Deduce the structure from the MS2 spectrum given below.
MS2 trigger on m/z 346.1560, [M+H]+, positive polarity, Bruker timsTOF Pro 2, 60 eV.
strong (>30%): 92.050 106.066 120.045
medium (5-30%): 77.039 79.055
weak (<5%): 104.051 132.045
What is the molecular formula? C21H19N3O2
Annotated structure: c1cc(NC(=O)CNc2ccccc2)ccc1C(=O)Nc1ccccc1
Assigned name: N-phenyl-4-[2-(phenylamino)acetamido]benzamide
